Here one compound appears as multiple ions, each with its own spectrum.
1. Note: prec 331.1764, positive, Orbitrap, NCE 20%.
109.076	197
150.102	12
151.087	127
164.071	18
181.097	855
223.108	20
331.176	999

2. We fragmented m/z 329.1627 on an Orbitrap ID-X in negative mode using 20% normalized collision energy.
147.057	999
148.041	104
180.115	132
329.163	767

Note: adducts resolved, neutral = 330.1691 from 331.1764 as [M+H]+, 330.1700 from 329.1627 as [M-H]-.
Predicted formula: C17H22N4O3. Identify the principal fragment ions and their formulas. from the [M-H]- precursor, 148.041 C8H6NO2-; 147.057 C8H7N2O-. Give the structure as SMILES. COc1cccc(C=NNC(=O)CCc2c(C)n[nH]c2C)c1OC.
